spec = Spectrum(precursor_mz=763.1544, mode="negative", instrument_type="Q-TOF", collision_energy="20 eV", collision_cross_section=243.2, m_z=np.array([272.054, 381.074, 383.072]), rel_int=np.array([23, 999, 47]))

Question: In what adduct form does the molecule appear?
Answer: [2M-H]-
Question: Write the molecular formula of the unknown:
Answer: C14H17F3N2O5S
Question: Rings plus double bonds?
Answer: 6
